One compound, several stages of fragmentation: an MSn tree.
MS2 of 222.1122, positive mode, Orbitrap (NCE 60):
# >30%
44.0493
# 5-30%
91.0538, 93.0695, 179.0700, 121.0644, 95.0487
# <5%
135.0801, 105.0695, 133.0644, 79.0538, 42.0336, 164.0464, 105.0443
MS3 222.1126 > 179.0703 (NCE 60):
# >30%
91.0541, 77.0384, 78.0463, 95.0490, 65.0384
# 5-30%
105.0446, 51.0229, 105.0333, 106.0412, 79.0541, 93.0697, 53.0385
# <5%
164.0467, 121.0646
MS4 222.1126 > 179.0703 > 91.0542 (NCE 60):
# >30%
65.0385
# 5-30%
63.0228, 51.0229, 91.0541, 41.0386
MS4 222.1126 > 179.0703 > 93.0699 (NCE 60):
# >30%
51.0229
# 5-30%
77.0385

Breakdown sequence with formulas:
C12H16NO3+ -(C2H5N)-> C10H11O3+ -(C3H4O3)-> C7H7+
C12H16NO3+ -(C2H5N)-> C10H11O3+ -(C3H2O3)-> C7H9+
Anyone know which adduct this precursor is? [M+H]+. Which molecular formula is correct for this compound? C12H15NO3. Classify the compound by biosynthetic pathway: Alkaloids; Tyrosine alkaloids. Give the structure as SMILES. COc1c2c(cc3c1OCO3)CCN(C)C2. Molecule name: Hydrocotarnine.
